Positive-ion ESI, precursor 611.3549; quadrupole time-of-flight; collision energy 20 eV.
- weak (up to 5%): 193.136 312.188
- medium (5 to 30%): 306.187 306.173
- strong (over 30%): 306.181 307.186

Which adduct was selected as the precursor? [2M+H]+
Which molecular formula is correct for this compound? C16H23N3O3
Predicted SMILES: COc1cccc(N2CCN(C(=O)C3CC(O)CN3)CC2)c1
